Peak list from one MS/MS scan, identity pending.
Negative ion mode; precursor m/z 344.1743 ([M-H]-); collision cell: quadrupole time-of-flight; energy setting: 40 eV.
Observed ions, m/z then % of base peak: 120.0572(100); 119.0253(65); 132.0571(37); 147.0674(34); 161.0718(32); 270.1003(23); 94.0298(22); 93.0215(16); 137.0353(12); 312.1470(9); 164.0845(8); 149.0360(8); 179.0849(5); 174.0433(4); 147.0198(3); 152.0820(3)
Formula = C17H23N5O3
Groups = amide, methoxy, pyridine, pyrrolidine
Name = 4-[(2S,4R)-4-methoxy-2-(3-methyl-1H-1,2,4-triazol-5-yl)pyrrolidine-1-carbonyl]-2-(propan-2-yloxy)pyridine
Smiles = c1(C)n[nH]c(C2CC(OC)CN2C(=O)c2ccnc(OC(C)C)c2)n1
